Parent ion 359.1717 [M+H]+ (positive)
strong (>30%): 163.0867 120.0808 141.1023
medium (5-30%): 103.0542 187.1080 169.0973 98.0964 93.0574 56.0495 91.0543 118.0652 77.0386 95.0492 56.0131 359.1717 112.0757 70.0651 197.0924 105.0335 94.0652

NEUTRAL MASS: 358.1641
CANDIDATE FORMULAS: C18H22N4O4 (+0.9 ppm), C19H18N8 (-2.8 ppm), C12H23N8O3P (+3.8 ppm); 33 CHNOPSFCl formulas within 5 ppm
FORMULA: C18H22N4O4
PRECURSOR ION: C18H23N4O4+
FRAGMENTS: 169.0973 C8H13N2O2+; 163.0867 C9H11N2O+; 141.1023 C7H13N2O+; 120.0808 C8H10N+; 103.0542 C8H7+; 98.0964 C6H12N+; 93.0574 C6H7N+; 56.0495 C3H6N+
GROUPS: amide, lactam, imide, urea, benzene ring
SMILES: CCC1(CC)NC(=O)N(CC(=O)Nc2ccc3c(c2)C(=O)NCC3)C1=O
INSTRUMENT: Orbitrap ID-X, MSn scans merged into one pseudo-MS2
COLLISION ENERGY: merged NCE 20/30/40/60
